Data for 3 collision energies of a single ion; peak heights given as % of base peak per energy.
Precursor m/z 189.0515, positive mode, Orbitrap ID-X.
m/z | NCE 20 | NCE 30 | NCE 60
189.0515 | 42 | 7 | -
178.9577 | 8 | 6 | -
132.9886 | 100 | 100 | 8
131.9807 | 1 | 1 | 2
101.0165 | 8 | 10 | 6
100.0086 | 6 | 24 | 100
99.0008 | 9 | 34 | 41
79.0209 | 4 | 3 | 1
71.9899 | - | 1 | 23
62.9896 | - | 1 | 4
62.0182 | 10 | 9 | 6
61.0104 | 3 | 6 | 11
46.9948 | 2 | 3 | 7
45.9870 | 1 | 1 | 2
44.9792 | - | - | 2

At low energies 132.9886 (C3H5N2S2+) dominates the spectrum; 100.0086 (C3H4N2S+) does so at high energies.
- Ion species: [M+H]+
- Annotated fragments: 132.9886 C3H5N2S2+, 100.0086 C3H4N2S+, 99.0008 C3H3N2S+, 61.0104 C2H5S+
- Chemical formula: C7H12N2S2
- Suggested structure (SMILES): CCC(C)SSc1ncc[nH]1
